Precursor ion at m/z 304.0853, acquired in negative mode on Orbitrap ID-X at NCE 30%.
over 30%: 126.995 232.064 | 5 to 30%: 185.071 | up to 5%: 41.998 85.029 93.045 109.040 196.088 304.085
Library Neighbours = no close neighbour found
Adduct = [M-H]-
Neutral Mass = 305.0931
Candidate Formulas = C12H20Cl2F3N (+0.3 ppm), C7H20ClN5O4S (+0.4 ppm), C15H16ClN3O2 (-1.7 ppm), C10H13F2N5O4 (-3.2 ppm), C8H12F5N5O2 (+4.8 ppm); 24 CHNOPSFCl formulas within 5 ppm
Formula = C15H16ClN3O2
Smiles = Cc1cc(CNC(=O)C(C)Oc2cccc(Cl)c2)ncn1
Name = 2-(3-chlorophenoxy)-N-[(6-methylpyrimidin-4-yl)methyl]propanamide
